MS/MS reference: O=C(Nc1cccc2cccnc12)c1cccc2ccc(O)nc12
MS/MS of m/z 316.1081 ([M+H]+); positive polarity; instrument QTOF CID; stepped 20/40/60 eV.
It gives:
172.0405:100(C10H6NO2+) 116.0499:34(C8H6N+) 89.0391:12 316.1085:9(C19H14N3O2+) 144.0448:6(C9H6NO+) 298.0981:4(C19H12N3O+)
CCS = 169.0
